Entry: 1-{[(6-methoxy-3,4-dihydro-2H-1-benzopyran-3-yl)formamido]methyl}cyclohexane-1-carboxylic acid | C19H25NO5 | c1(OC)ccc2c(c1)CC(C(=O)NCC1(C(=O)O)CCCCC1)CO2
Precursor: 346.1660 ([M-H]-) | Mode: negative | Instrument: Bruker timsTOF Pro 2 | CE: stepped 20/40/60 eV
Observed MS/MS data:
148.0531;54  156.1032;6  161.0486;6  163.0764;11  173.0482;3  191.0588;5  206.0817;15  346.1669;100
Collision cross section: 195.7
